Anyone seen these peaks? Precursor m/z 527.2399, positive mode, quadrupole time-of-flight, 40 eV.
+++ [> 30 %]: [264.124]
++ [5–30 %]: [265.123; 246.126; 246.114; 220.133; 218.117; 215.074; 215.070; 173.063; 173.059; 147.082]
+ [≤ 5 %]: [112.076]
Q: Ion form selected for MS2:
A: [2M+H]+
Q: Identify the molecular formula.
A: C14H17NO4
Q: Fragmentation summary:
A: 264.124 C14H18NO4+, 246.114 C14H16NO3+, 220.133 C13H18NO2+, 218.117 C13H16NO2+, 215.070 C13H11O3+, 173.059 C11H9O2+, 147.082 C10H11O+
Q: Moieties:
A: carboxylic acid; lactam; methoxy; benzene ring
Q: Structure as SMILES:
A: c1(C2C(C(=O)O)CCC(=O)N2C)ccc(OC)cc1
